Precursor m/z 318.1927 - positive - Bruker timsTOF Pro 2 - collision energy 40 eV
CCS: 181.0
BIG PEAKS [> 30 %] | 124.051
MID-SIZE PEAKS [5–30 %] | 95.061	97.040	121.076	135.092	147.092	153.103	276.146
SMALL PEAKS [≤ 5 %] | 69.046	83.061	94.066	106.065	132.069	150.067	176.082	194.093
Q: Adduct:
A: [M+H]+
Q: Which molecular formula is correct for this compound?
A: C16H23N5O2
Q: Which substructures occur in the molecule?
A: alcohol, pyrrolidine, pyrazole
Q: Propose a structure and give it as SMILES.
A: CC(C)Oc1nccnc1N1CC(CO)C(c2cnn(C)c2)C1
